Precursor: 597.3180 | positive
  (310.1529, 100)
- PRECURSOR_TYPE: [2M+Na]+
- Proposed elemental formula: C16H21N3O2
- PRECURSOR_FORMULA: C32H42N6NaO4+
- MS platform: Bruker timsTOF Pro 2
- Collision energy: 40 eV
- Collision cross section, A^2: 236.3
